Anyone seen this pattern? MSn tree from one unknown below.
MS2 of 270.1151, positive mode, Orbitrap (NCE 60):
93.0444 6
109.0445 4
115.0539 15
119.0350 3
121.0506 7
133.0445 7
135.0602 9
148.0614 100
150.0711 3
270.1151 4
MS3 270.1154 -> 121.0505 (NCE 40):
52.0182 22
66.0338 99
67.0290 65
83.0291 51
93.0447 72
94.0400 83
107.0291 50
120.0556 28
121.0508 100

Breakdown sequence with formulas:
C14H13FN5+ -(C9H8FN)-> C5H5N4+
Adduct	[M+H]+
Formula	C14H12FN5
Smiles	Fc1cccc2c1CN(c1ncnc3[nH]ncc13)CC2
